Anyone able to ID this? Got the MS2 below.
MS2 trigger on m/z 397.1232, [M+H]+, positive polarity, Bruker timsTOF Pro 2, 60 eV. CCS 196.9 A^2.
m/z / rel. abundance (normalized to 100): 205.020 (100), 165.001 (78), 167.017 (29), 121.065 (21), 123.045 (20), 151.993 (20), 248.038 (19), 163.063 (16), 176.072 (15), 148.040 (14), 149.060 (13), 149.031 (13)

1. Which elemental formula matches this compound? C21H20N2O4S
2. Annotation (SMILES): c1cc2c(cc1O)CN(C(=O)c1csc(-c3cccc(OC)c3OC)n1)CC2
